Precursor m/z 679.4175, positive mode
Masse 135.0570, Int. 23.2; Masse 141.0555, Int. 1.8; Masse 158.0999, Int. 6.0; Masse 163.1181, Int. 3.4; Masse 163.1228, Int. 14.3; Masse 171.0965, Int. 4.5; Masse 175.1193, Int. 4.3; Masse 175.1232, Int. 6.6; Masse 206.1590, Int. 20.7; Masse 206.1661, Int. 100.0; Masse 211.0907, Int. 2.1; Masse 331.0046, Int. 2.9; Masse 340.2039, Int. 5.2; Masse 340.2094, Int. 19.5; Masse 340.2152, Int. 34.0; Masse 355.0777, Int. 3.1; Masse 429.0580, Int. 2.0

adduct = [2M+H]+
formula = C19H25N5O
rdbe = 10
name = 3-methyl-3-{[(2R,3S)-1-methyl-2-(pyridin-3-yl)pyrrolidin-3-yl]methyl}-1-(6-methylpyridin-3-yl)urea
smiles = Cc1ccc(NC(=O)N(C)CC2CCN(C)C2c2cccnc2)cn1
instrument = Bruker timsTOF Pro 2
collision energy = 20/40/60 eV combined
ccs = 250.6
